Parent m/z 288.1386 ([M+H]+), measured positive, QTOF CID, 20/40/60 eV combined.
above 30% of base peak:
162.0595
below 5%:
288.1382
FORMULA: C12H21N3O3S
FRAGMENTS: 162.0595 C6H12NO2S+
SMILES: O=S1(=O)CCC(N(C)Cc2nc(C(C)(C)C)no2)C1
